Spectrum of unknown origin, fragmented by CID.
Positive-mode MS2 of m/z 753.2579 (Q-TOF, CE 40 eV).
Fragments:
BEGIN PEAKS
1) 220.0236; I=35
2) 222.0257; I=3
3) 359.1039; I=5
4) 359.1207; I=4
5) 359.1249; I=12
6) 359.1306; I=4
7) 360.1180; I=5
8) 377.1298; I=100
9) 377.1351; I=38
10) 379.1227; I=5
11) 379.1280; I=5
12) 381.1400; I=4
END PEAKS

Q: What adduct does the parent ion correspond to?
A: [2M+H]+
Q: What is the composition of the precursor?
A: C38H43F2N4O6S2+
Q: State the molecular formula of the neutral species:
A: C19H21FN2O3S
Q: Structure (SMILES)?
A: c1(Cc2ccccc2F)nc(C(=O)N2CCCCC2CCC(=O)O)cs1
Q: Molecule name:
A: 3-(1-{2-[(2-fluorophenyl)methyl]-1,3-thiazole-4-carbonyl}piperidin-2-yl)propanoic acid
